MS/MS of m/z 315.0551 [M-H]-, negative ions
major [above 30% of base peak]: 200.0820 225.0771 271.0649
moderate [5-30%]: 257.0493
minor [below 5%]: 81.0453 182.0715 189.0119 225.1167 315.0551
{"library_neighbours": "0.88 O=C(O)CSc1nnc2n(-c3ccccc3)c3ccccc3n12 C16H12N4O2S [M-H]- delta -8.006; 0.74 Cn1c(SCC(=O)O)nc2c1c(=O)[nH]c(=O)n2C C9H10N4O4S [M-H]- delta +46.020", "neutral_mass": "316.0630", "formula": "C14H12N4O3S", "smiles": "C(C=C)n1c(=O)c2ccccc2n2c(SCC(=O)O)nnc12", "instrument": "Orbitrap ID-X", "collision_energy": "15% (normalized)"}
